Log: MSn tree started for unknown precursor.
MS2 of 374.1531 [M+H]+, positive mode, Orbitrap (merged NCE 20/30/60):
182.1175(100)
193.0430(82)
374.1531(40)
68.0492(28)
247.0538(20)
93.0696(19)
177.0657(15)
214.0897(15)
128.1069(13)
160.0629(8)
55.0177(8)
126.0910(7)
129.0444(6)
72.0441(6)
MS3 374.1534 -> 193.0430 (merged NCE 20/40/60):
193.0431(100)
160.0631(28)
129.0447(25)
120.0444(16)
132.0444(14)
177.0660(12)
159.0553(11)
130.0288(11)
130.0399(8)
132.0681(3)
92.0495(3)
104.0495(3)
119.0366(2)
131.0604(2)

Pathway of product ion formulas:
C19H24N3O3S+ -(C10H15NO2)-> C9H9N2OS+
{"formula": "C19H23N3O3S", "smiles": "[nH]1c(CSCCC(=O)N2C3CCC2CC(O)C3)nc(=O)c2ccccc12", "name": "2-{[(3-{3-hydroxy-8-azabicyclo[3.2.1]octan-8-yl}-3-oxopropyl)sulfanyl]methyl}-3,4-dihydroquinazolin-4-one"}
